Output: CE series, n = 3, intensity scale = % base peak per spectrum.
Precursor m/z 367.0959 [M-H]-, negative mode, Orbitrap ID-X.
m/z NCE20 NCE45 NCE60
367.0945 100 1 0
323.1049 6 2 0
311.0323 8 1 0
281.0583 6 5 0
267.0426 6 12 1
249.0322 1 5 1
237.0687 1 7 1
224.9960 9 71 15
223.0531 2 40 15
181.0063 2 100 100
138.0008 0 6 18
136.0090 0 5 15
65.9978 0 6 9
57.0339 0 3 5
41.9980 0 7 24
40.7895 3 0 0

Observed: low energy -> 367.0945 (C16H19N2O6S-) base peak; high energy -> 181.0063 (C7H5N2O2S-) base peak.
MS2 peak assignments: 224.9960 C8H5N2O4S-; 223.0531 C10H11N2O2S-; 181.0063 C7H5N2O2S-; 136.0090 C6H4N2S-; 41.9980 CNO-
Which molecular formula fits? C16H20N2O6S
Report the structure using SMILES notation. Cc1c(C(=O)O)sc2[nH]c(=O)n(C(C)(C)C(=O)OC(C)(C)C)c(=O)c12
